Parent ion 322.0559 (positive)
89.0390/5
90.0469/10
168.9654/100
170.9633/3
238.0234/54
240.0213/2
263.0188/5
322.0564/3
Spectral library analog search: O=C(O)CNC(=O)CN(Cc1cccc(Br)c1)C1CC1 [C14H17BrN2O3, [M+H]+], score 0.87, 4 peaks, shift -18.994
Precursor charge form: [M+H]+
Neutral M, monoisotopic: 321.0477
Which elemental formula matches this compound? C14H16BrN3O
Can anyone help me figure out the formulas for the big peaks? 238.0234 C11H13BrN+, 168.9654 C7H6Br+, 90.0469 C7H6+, 89.0390 C7H5+
Contained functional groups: tertiary amine, benzene ring, aryl bromide
Connectivity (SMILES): Cc1nnc(CN(Cc2cccc(Br)c2)C2CC2)o1
Instrument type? Bruker timsTOF Pro 2
CE: 20/40/60 eV combined
